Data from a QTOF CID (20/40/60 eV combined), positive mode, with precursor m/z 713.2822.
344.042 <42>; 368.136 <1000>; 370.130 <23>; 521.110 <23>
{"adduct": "[2M+Na]+", "formula": "C21H19N3O2"}
